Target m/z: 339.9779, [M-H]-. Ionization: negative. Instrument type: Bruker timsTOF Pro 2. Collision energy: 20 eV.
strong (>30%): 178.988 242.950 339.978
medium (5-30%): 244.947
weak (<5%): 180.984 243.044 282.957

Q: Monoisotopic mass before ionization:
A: 340.9849
Q: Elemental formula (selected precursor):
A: C10H6ClF3N3O3S-
Q: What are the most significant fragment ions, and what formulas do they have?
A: 242.950 C7H3ClF3O2S-; 178.988 C7H3ClF3-
Q: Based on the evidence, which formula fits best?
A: C10H7ClF3N3O3S
Q: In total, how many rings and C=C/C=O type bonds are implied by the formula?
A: 7
Q: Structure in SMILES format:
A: Cc1nc(NS(=O)(=O)c2ccc(Cl)cc2C(F)(F)F)no1
